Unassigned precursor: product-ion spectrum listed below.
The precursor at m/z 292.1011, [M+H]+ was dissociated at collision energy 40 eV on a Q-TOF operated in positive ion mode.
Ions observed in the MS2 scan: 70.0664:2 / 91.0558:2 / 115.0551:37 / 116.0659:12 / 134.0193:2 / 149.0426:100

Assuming [M+H]+, subtracting the adduct gives 292.1011 - 1.0073 = 291.0938 Da for the neutral.
Of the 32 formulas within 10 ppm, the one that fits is C15H17NO3S (+3.1 ppm, RDBE 8).
Fragment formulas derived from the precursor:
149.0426 C9H9S+, loss of C6H9NO3
115.0551 C9H7+, loss of C6H11NO3S
Give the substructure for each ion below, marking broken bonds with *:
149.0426 *C1SCCc2ccccc21
Assigned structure O=C(O)C1CCCN1C(=O)C1SCCc2ccccc21; molecular formula C15H17NO3S.
